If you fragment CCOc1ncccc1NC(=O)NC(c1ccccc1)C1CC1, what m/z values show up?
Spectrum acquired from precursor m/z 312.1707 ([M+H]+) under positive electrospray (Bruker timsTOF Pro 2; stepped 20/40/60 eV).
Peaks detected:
91.054: 73 | 93.045: 23 | 111.056: 54 | 116.062: 16 | 131.086: 100 | 137.035: 29 | 165.066: 12 | 312.171: 31
